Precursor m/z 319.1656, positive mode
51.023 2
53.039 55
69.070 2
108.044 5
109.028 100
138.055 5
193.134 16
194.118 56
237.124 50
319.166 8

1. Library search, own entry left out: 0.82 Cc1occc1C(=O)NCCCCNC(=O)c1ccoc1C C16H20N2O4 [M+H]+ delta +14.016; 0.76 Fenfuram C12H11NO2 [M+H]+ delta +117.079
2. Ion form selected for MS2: [M+H]+
3. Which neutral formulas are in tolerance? C9H24ClFN6O3 (+0.2 ppm), C10H22N8O2S (-1.0 ppm), C17H22N2O4 (+1.2 ppm), C15H24F2N2OS (+1.8 ppm), C11H23N6O3P (+4.4 ppm); 17 CHNOPSFCl formulas within 5 ppm
4. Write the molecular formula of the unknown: C17H22N2O4
5. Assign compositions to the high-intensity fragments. 237.124 C12H17N2O3+, 194.118 C11H16NO2+, 193.134 C11H17N2O+, 138.055 C7H8NO2+, 109.028 C6H5O2+, 108.044 C6H6NO+, 53.039 C4H5+
6. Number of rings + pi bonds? 8
7. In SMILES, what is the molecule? Cc1ccc(C(=O)NCC(C)(C)CNC(=O)c2ccc(C)o2)o1
8. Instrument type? Orbitrap ID-X, MSn scans merged into one pseudo-MS2
9. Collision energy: NCE 20/30/40/60 merged
